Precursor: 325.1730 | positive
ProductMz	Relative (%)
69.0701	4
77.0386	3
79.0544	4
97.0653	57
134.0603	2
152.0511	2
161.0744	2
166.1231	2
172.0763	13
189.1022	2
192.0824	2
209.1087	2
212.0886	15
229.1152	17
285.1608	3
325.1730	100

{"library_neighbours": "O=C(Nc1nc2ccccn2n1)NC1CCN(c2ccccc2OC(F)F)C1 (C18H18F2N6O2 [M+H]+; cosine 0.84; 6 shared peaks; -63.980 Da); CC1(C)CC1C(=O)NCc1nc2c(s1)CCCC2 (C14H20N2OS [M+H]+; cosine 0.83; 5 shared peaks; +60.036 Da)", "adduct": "[M+H]+", "candidate_formulas": "C12H20N8O3 (-0.3 ppm), C17H22F2N2O2 (+2.4 ppm), C23H20N2 (+9.5 ppm), C15H30FO2PS (-9.5 ppm); 32 CHNOPSFCl formulas within 10 ppm", "formula": "C17H22F2N2O2", "precursor_ion": "C17H23F2N2O2+", "fragments": "229.1152 C11H15F2N2O+; 212.0886 C11H12F2NO+; 97.0653 C6H9O+; 79.0544 C6H7+; 69.0701 C5H9+", "diagnostic_ions": "77.0386 = phenyl", "smiles": "CC1(C)CC1C(=O)NC1CCN(c2ccccc2OC(F)F)C1", "instrument": "Bruker timsTOF Pro 2", "collision_energy": "20/40/60 eV combined", "ccs": "171.6"}
